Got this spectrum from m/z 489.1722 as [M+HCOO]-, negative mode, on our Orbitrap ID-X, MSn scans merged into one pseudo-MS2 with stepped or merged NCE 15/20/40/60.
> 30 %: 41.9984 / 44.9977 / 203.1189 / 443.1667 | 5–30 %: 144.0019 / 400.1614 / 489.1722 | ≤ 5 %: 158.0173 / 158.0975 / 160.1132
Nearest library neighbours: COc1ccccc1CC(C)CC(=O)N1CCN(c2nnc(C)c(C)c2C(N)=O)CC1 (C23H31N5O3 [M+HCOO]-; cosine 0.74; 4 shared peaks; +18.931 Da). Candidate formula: C23H26ClFN4O2. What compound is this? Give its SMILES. NC(=O)C1(c2ccccc2)CCN(C(=O)NC2CCN(c3ccc(Cl)c(F)c3)C2)CC1.
